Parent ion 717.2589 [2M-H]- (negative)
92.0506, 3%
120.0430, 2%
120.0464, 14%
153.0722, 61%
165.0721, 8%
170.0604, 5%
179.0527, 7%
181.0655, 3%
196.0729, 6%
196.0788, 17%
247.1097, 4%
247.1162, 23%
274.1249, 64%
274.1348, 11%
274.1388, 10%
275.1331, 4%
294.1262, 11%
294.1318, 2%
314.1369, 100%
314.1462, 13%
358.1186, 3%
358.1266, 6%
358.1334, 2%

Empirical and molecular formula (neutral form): C20H19F2NO3
Formula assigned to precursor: C40H37F4N2O6-
Annotated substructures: carboxylic acid; amide; benzene ring
Top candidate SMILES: CC1(C)C(CNC(=O)c2ccccc2-c2ccccc2C(=O)O)C1(F)F
Instrument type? Bruker timsTOF Pro 2
Collision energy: 60 eV
CCS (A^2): 251.6
